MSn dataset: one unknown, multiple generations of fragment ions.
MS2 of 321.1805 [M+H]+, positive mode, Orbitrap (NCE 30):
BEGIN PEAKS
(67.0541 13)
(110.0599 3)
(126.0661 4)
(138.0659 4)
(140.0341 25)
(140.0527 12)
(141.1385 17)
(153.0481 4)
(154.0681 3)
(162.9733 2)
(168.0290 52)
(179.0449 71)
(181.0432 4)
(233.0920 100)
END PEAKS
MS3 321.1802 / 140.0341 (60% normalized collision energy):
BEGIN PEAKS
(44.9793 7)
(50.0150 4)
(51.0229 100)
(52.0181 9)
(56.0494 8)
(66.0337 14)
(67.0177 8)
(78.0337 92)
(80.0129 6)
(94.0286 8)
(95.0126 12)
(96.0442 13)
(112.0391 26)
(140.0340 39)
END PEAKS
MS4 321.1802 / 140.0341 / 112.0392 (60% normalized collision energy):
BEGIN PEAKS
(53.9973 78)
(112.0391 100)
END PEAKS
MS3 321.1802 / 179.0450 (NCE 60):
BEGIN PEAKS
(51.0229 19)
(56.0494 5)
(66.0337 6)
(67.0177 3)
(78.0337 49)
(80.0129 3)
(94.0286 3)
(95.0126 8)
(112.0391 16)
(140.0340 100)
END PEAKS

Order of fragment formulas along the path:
C17H25N2O4+, minus C9H18O gives C8H7N2O3+
1. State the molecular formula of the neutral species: C17H24N2O4
2. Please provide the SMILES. CC(C)CCOC1CCN(C(=O)c2ccc(C(=O)O)cn2)CC1
